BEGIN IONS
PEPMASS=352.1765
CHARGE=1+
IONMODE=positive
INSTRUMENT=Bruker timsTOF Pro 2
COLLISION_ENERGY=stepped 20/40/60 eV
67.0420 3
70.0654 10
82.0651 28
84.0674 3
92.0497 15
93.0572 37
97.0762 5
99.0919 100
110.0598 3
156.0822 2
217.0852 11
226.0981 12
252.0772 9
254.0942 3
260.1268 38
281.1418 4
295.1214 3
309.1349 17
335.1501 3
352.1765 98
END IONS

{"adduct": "[M+H]+", "formula": "C19H21N5O2", "smiles": "CN1CCC(N)(c2nc(-c3ccc(OCc4cccnc4)cc3)no2)C1"}
